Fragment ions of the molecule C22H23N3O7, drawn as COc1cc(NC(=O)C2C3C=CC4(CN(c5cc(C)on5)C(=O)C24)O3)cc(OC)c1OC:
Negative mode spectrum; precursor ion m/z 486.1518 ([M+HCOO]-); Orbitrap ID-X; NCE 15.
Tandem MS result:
|| ProductMz || int || annotation ||
|| 44.9976 || 844 ||  ||
|| 82.0292 || 150 || C4H4NO- ||
|| 96.0322 || 445 || C4H4N2O- ||
|| 167.0573 || 37 ||  ||
|| 177.0660 || 999 ||  ||
|| 182.0812 || 30 ||  ||
|| 213.0658 || 63 ||  ||
|| 231.0765 || 232 || C12H11N2O3- ||
|| 440.1454 || 658 || C22H22N3O7- ||
